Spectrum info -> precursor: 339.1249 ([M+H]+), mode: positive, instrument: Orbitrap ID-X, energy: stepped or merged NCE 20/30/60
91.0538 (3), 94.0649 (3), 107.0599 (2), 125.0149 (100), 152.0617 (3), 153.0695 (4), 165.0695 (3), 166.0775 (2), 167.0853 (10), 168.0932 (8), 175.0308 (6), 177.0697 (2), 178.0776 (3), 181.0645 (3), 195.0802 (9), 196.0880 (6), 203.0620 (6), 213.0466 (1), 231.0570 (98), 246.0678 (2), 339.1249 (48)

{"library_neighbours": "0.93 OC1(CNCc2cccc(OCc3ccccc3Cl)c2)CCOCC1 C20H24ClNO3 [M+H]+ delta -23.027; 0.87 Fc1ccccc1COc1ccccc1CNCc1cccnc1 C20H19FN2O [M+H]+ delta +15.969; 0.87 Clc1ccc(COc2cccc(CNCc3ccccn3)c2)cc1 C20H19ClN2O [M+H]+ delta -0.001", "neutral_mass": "338.1186", "formula": "C20H19ClN2O", "smiles": "Clc1ccccc1COc1cccc(CNCc2cccnc2)c1"}
